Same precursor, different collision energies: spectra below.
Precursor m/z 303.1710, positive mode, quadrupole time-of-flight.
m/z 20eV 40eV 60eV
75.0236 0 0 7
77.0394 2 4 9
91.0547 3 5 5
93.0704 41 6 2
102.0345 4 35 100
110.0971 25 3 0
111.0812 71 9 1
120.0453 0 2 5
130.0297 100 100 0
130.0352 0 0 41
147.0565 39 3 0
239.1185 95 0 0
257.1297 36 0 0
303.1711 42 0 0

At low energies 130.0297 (C8H4NO+) dominates the spectrum; 102.0345 (C7H4N+) does so at high energies.
ADDUCT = [M+H]+
FORMULA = C17H22N2O3
SMILES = CCOC1CC(CO)(NC(=O)c2cccc(C#N)c2)C1(C)C
